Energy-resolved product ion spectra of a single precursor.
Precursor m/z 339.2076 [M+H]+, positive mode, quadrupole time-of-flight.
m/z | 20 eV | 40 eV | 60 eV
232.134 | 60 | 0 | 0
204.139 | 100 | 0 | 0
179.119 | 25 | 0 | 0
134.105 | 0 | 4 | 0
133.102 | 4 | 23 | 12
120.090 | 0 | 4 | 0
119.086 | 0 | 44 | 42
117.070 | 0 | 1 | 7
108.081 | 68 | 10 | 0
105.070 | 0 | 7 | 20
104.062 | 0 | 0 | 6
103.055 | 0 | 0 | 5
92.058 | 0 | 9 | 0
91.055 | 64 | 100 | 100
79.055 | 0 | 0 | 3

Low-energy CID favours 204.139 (C13H18NO+), whereas high-energy CID favours 91.055 (C7H7+).
Peak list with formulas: 232.134 C14H18NO2+; 204.139 C13H18NO+; 179.119 C10H15N2O+; 133.102 C10H13+; 119.086 C9H11+; 108.081 C7H10N+; 105.070 C8H9+; 91.055 C7H7+. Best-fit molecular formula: C21H26N2O2. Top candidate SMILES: CCc1ccc(CCC(=O)NC(C)C(=O)NCc2ccccc2)cc1.
